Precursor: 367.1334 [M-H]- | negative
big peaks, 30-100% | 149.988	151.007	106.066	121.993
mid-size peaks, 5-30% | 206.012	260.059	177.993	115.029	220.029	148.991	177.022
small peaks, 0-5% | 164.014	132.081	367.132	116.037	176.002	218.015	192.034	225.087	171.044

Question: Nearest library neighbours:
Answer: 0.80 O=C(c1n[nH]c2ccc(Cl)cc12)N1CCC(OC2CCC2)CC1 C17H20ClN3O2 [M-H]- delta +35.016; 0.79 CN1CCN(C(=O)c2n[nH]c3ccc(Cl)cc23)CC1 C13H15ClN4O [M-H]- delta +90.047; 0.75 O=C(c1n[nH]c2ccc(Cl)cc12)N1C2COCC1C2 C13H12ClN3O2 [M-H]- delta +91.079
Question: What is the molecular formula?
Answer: C20H21ClN4O
Question: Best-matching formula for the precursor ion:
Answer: C20H20ClN4O-
Question: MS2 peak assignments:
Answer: 260.059 C13H11ClN3O-, 206.012 C9H5ClN3O-, 177.993 C8H3ClN2O-, 151.007 C7H4ClN2-, 106.066 C7H8N-
Question: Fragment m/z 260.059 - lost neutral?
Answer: C7H9N
Question: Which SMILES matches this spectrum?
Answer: Cc1cccc(NC2CCN(C(=O)c3n[nH]c4ccc(Cl)cc34)CC2)c1
Question: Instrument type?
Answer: Bruker timsTOF Pro 2
Question: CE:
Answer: 60 eV
Question: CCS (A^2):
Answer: 199.7
